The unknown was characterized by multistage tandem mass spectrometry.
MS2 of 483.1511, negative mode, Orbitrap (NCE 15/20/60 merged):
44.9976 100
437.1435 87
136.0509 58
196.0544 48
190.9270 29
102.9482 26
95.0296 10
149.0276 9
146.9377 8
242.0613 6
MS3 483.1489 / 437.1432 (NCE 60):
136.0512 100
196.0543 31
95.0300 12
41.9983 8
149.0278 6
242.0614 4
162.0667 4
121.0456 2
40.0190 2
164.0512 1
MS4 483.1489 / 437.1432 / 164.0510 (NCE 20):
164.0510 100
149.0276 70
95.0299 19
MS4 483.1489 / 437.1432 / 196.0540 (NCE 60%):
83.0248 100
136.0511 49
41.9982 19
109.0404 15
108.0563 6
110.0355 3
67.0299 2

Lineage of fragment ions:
C24H24FN4O4S-, minus CH2O2 gives C23H22FN4O2S-, minus C15H12FNO gives C8H10N3OS-
adduct: [M+HCOO]-
formula: C23H23FN4O2S
class: Benzene and substituted derivatives / Benzoic acids and derivatives
smiles: CC(NC(=O)c1ccc(Oc2nccnc2N2CCSCC2)cc1)c1ccc(F)cc1
